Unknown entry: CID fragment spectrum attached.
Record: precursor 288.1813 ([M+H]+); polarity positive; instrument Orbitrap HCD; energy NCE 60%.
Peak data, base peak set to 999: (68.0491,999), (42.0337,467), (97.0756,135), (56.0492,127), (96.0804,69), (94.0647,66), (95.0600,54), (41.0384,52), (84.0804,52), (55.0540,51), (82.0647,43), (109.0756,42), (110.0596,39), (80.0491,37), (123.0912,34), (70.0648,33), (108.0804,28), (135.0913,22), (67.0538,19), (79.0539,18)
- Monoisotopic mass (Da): 287.1746
- Ion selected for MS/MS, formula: C15H22N5O+
- Base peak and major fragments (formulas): 68.0491 C4H6N+, 56.0492 C3H6N+, 42.0337 C2H4N+
- Give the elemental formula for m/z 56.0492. C3H6N+
- If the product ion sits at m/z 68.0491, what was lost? C11H16N4O
- Structurally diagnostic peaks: 84.0804 = tetrahydropyridinium (piperidine type)
- Formula: C15H21N5O
- Sum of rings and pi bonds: 8
- Groups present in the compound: tertiary amine, pyridine, piperidine
- 2D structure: Cc1cccnc1OC1CCN(Cc2cn(C)nn2)CC1
